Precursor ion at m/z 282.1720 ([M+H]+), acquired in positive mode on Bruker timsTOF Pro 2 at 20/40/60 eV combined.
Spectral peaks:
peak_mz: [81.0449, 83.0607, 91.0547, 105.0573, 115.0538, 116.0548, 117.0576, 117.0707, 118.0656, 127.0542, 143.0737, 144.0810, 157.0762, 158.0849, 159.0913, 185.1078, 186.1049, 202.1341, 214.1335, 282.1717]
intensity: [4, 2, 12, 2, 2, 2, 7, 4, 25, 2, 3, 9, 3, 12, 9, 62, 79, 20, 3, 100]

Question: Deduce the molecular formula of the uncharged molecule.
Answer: C16H19N5
Question: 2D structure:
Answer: Cc1nccn1-c1ccc(C(C)NCc2cc[nH]n2)cc1
Question: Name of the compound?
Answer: {1-[4-(2-methyl-1H-imidazol-1-yl)phenyl]ethyl}[(1H-pyrazol-3-yl)methyl]amine
